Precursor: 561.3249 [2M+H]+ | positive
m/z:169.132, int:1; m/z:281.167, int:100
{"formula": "C15H21FN2O2", "groups": "amide; secondary amine; benzene ring; piperazine; aryl fluoride", "name": "1-(3,5-dimethylpiperazin-1-yl)-3-(4-fluorophenoxy)propan-1-one", "smiles": "CC1CN(C(=O)CCOc2ccc(F)cc2)CC(C)N1", "instrument": "Bruker timsTOF Pro 2", "collision_energy": "20 eV", "ccs": "228.0"}
